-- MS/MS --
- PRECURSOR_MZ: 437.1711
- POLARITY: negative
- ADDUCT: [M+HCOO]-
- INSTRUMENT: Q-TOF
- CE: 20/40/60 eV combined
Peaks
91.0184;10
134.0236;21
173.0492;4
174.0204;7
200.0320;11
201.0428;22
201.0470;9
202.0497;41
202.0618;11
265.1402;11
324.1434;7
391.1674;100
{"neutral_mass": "392.1736", "precursor_ion": "C24H25N2O6-", "fragments": "391.1674 C23H23N2O4-, 202.0497 C11H8NO3-, 174.0204 C9H4NO3-, 134.0236 C7H4NO2-, 91.0184 C6H3O-", "neutral_losses": "CH2O2 (formic acid from the adduct) to 391.1674", "formula": "C23H24N2O4", "rdbe": "13", "groups": "amide; benzene ring; furan", "smiles": "CCC(NC(=O)COc1cccc(NC(=O)c2ccco2)c1)c1ccc(C)cc1"}
